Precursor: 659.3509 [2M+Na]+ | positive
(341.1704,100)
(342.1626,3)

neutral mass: 318.1804
formula: C15H22N6O2
fragments: 341.1704 C15H22N6NaO2+
smiles: CC(C)(C)c1cc(C(=O)N2CCC(O)(Cn3ccnn3)C2)[nH]n1
instrument: Bruker timsTOF Pro 2
collision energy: 40 eV
ccs: 254.8
